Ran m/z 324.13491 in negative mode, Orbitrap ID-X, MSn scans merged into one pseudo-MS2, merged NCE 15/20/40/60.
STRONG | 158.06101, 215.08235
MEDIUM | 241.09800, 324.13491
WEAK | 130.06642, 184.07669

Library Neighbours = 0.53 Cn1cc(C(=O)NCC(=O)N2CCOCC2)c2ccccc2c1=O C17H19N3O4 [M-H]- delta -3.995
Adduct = [M-H]-
Formula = C18H19N3O3
Smiles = CCc1nocc1CN(C)C(=O)c1ccc2c(C)cc(=O)[nH]c2c1
